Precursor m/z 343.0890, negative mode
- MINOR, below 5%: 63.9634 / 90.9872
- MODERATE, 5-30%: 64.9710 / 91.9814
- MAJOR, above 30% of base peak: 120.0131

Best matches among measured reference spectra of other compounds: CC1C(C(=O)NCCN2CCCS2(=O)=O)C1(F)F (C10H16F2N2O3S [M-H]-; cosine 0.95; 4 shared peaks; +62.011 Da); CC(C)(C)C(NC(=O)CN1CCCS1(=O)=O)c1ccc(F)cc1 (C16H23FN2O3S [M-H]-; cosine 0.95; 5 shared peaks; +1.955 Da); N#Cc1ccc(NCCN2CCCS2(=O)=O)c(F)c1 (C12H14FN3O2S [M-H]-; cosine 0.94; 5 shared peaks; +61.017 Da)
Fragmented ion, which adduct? [M-H]-
Possible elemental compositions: C15H21ClN2O3S (+0.4 ppm), C12H21FO8S (+6.3 ppm), C15H20O7S (+9.6 ppm); 93 CHNOPSFCl formulas within 10 ppm
Neutral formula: C15H21ClN2O3S
Can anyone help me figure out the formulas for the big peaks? 120.0131 C3H6NO2S-; 91.9814 CH2NO2S-; 90.9872 C2H3O2S-; 64.9710 HO2S-; 63.9634 O2S-
Calc. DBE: 6
Substructure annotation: amide; sulfonamide; benzene ring; aryl chloride
Tentative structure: CC(C)(NC(=O)CCN1CCCS1(=O)=O)c1cccc(Cl)c1
Library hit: N-[2-(3-chlorophenyl)propan-2-yl]-3-(1,1-dioxo-1lambda6,2-thiazolidin-2-yl)propanamide
MS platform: Bruker timsTOF Pro 2
Collision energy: 40 eV
CCS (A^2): 178.2
